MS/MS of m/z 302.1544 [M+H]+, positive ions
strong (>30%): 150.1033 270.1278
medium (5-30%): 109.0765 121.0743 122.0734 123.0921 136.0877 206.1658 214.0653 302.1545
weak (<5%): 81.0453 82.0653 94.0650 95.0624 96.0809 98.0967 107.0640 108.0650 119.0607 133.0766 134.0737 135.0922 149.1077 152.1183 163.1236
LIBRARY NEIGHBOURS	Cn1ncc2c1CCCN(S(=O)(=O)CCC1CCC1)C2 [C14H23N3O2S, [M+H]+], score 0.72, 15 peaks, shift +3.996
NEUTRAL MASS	301.1460
CANDIDATE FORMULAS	C13H23N3O3S (+3.7 ppm), C12H26Cl2FN3 (-5.5 ppm), C15H21F2NO3 (-6.1 ppm), C14H24NO4P (+9.4 ppm), C12H22F3NO4 (-9.9 ppm); 29 CHNOPSFCl formulas within 10 ppm
FORMULA	C13H23N3O3S
FRAGMENTS	270.1278 C12H20N3O2S+, 150.1033 C8H12N3+, 109.0765 C6H9N2+
NEUTRAL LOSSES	CH4O (methanol) to 270.1278
SMILES	COC(C)(C)CS(=O)(=O)N1CCCc2c(cnn2C)C1
NAME	5-(2-methoxy-2-methylpropanesulfonyl)-1-methyl-1H,4H,5H,6H,7H,8H-pyrazolo[4,3-c]azepine
INSTRUMENT	Bruker timsTOF Pro 2
COLLISION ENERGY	20/40/60 eV combined
CCS	170.8
